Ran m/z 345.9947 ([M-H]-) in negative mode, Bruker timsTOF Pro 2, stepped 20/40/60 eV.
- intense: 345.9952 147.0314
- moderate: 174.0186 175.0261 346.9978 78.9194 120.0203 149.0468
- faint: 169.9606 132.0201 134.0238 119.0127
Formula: C13H10BrN5O2
Name: N-(4-bromophenyl)-2-{4-oxo-1H,2H,4H-pyrazolo[3,4-d]pyrimidin-1-yl}acetamide
Smiles: O=C(Cn1[nH]cc2c(=O)ncnc1-2)Nc1ccc(Br)cc1
